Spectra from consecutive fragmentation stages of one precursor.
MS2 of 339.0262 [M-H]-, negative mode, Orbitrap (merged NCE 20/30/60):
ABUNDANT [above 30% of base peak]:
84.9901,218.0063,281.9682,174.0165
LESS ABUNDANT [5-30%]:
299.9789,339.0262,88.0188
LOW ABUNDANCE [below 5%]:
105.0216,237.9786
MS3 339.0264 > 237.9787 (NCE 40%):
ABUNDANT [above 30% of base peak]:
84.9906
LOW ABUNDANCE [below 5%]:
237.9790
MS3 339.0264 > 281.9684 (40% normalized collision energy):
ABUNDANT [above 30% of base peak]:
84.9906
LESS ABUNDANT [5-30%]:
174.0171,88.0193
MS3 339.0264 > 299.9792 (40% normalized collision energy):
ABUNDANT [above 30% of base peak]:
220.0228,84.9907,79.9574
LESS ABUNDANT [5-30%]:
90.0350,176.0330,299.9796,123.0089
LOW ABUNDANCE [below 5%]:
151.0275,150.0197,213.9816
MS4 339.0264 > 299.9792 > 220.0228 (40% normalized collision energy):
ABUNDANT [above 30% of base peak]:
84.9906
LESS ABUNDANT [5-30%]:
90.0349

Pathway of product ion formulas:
C11H10F3N2O5S- -(C4H7NO2)-> C7H3F3NO3S-
C11H10F3N2O5S- -(C3H7N)-> C8H3F3NO5S-
C11H10F3N2O5S- -(FH6N)-> C11H4F2NO5S-
Formula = C11H11F3N2O5S
Smiles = O=C(O)c1ccc(OC(F)(F)F)c(NS(=O)(=O)N2CCC2)c1
